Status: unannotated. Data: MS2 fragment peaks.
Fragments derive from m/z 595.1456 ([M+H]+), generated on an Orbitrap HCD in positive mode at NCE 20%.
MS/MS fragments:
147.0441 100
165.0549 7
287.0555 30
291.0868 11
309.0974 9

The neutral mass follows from [M+H]+ as 595.1456 - 1.0073 = 594.1383 Da.
Even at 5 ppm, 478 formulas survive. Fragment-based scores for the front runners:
C31H30O8S2 +0.2 ppm, 100%
C27H27FO14 -0.3 ppm, 100%
C30H26O13 +1.7 ppm, 100%
Tie-break: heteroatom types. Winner C30H26O13 (+1.7 ppm, RDBE 18); runner-up C31H30O8S2 needs more element kinds.
Assigned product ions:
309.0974 C15H17O7+, loss of C15H10O6
291.0868 C15H15O6+, loss of C15H12O7
287.0555 C15H11O6+, loss of C15H16O7
165.0549 C9H9O3+, loss of C21H18O10
147.0441 C9H7O2+, loss of C21H20O11; coumaroyl acylium
Which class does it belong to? Flavonoid glycosides
On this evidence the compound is Tiliroside (C30H26O13), SMILES c1(O)ccc(-c2oc3cc(O)cc(O)c3c(=O)c2OC2OC(COC(=O)C=Cc3ccc(O)cc3)C(O)C(O)C2O)cc1.
